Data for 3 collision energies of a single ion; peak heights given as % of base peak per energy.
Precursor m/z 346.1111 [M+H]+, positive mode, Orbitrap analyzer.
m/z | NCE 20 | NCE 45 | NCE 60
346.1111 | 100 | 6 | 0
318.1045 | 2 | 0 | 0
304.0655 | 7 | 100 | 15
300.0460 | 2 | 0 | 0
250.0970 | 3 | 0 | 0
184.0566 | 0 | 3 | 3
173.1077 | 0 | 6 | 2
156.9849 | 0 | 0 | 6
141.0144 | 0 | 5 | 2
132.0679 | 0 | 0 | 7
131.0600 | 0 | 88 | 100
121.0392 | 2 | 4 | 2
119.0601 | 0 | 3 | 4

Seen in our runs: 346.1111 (C18H18ClFN3O+) tops the low-energy scan, 131.0600 (C8H7N2+) tops the high-energy scan.
fragments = 304.0655 C15H12ClFN3O+; 131.0600 C8H7N2+
formula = C18H17ClFN3O
name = 2-CHLORO-6-FLUORO-N-{[1-(PROPAN-2-YL)-1H-1,3-BENZODIAZOL-5-YL]METHYL}BENZAMIDE
smiles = O=C(NCc1ccc2c(c1)ncn2C(C)C)c1c(F)cccc1Cl
